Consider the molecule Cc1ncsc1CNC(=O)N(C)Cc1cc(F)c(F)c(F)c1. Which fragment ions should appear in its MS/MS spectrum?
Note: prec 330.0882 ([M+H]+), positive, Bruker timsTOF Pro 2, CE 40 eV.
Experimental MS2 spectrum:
30-100% at m/z 155.0281.
5-30% at m/z 113.0301 / 145.0266.
0-5% at m/z 112.0222.
CCS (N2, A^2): 172.3
